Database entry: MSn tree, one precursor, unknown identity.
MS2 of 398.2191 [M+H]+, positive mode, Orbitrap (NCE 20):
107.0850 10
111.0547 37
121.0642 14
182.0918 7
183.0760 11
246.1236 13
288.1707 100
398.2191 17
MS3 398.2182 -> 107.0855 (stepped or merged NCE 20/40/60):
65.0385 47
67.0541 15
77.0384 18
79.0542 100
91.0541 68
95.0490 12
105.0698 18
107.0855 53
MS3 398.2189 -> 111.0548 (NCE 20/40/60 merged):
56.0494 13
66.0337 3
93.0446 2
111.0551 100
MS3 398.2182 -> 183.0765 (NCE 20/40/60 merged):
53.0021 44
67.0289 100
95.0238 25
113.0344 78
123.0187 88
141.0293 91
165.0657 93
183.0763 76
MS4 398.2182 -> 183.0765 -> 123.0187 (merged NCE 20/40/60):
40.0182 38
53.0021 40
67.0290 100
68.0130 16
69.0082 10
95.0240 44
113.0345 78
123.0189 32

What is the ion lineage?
C21H28N5O3+ -(C13H17N5O3)-> C8H11+
C21H28N5O3+ -(C16H21N3O2)-> C5H7N2O+
1. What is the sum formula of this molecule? C21H27N5O3
2. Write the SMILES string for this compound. Cc1cnc(OCC23CCCC2CN(C(=O)c2ccc(=O)n(C(C)C)n2)C3)nc1
